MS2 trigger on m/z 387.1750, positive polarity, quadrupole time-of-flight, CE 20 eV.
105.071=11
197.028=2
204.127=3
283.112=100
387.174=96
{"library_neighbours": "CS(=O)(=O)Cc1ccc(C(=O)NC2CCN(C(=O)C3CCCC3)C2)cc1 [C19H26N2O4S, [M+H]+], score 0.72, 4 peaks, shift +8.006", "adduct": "[M+H]+", "formula": "C21H26N2O3S", "precursor_ion": "C21H27N2O3S+", "fragments": "204.127 C12H16N2O+, 105.071 C8H9+", "rdbe": "10", "smiles": "CC(c1ccccc1)N1CCC(NC(=O)c2ccc(CS(C)(=O)=O)cc2)C1"}
